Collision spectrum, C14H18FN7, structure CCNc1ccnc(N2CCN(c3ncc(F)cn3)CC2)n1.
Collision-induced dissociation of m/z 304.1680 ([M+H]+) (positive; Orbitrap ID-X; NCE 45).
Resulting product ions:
55.0540  0.07
83.0851  0.04
130.0289  0.03
137.0819  0.06
140.0617  0.42
159.0548  0.03
165.1135  1.00
166.0770  0.04
186.0663  0.03
191.1289  0.05
304.1696  0.15
